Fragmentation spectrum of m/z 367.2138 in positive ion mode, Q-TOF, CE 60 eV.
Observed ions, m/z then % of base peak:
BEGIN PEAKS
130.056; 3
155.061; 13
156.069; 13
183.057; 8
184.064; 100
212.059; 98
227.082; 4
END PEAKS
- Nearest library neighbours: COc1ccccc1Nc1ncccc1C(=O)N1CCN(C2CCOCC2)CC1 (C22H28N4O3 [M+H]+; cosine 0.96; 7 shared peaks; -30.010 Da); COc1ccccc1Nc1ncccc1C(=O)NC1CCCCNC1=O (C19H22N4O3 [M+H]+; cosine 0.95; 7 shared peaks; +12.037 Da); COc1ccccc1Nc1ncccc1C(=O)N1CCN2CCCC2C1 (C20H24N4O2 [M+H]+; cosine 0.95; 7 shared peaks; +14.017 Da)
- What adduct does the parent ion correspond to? [M+H]+
- Formula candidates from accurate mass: C11H27FN10OS (-2.4 ppm), C21H26N4O2 (+2.6 ppm), C13H31ClN8S (-4.3 ppm); 41 CHNOPSFCl formulas within 10 ppm
- Top-ranked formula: C21H26N4O2
- Fragment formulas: 227.082 C13H11N2O2+, 212.059 C12H8N2O2+, 184.064 C11H8N2O+, 183.057 C11H7N2O+, 156.069 C10H8N2+, 155.061 C10H7N2+
- Interpret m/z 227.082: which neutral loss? C8H16N2
- Groups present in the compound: amide; methoxy; tertiary amine; aniline nitrogen; benzene ring; pyridine
- Tentative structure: O(C)c1ccccc1Nc1ncccc1C(=O)N1CCCN(C2CC2)CC1
- What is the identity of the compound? 3-(4-cyclopropyl-1,4-diazepane-1-carbonyl)-N-(2-methoxyphenyl)pyridin-2-amine
